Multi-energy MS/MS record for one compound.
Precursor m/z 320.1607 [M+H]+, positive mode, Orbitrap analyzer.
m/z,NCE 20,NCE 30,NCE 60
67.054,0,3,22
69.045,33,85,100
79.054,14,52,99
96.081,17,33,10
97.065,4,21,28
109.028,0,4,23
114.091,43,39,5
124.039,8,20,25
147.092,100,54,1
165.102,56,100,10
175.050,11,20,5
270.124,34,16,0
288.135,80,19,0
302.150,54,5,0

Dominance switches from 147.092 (C9H11N2+) to 69.045 (C3H5N2+) across the collision energy range.
Based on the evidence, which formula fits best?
C16H21N3O4
Predicted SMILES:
COCc1ccoc1C(=O)NC1CC(Cn2cccn2)CC1O
